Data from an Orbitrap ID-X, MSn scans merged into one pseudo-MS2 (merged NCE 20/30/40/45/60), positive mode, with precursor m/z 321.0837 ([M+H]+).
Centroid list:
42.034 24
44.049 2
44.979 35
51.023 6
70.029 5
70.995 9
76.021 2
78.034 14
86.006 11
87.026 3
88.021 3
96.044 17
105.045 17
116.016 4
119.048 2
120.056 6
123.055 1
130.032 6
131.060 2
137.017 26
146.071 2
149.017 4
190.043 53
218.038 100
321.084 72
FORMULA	C14H16N4OS2
NAME	N-[4-METHYL-5-(THIOMORPHOLINE-4-CARBONYL)-1,3-THIAZOL-2-YL]PYRIDIN-2-AMINE
SMILES	Cc1nc(Nc2ccccn2)sc1C(=O)N1CCSCC1
